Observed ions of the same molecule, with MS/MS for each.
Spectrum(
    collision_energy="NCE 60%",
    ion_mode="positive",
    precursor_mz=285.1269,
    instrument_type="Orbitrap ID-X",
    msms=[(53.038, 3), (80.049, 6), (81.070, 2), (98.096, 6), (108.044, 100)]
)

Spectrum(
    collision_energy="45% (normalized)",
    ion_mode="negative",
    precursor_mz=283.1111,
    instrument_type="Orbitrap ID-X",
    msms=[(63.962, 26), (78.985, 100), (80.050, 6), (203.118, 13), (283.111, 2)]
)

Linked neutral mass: 284.1196 from 285.1269 as [M+H]+; 284.1184 from 283.1111 as [M-H]-
Empirical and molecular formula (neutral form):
C13H20N2O3S
Fragment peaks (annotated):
from the [M+H]+ precursor, 108.044 C6H6NO+; 98.096 C6H12N+; 80.049 C5H6N+; 53.038 C4H5+
Which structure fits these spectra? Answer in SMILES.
Cc1[nH]ccc1C(=O)N1CCCC(S(C)(=O)=O)CC1
